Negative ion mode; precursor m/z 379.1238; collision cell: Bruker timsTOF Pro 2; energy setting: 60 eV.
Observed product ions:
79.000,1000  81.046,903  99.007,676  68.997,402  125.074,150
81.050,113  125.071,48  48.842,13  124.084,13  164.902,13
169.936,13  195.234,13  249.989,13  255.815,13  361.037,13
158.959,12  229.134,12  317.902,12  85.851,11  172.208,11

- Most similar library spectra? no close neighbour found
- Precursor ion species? [M+HCOO]-
- Formula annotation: C13H17F3N4O3
- Total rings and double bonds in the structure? 6
- List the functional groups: amide, carbamate, piperidine, pyrazole, trifluoromethyl
- SMILES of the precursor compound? Cn1cc(C(=O)NC2CCN(C(=O)OCC(F)(F)F)CC2)cn1
